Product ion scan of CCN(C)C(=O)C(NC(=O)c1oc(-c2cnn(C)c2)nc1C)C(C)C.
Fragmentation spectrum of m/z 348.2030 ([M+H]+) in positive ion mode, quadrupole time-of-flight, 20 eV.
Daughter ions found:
261.1360	999
348.2044	527
289.1303	136
190.0618	56
